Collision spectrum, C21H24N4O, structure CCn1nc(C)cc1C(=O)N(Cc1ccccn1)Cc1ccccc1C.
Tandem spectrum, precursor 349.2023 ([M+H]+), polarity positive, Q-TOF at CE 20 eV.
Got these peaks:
1) 105.071 (100) (C8H9+)
2) 135.056 (4) (C7H7N2O+)
3) 137.072 (3) (C7H9N2O+)
4) 212.094 (3) (C13H12N2O+)
5) 215.155 (15)
6) 239.120 (2) (C15H15N2O+)
7) 241.134 (55) (C15H17N2O+)
8) 257.141 (5) (C14H17N4O+)
9) 331.192 (5) (C21H23N4+)
10) 349.203 (74) (C21H25N4O+)
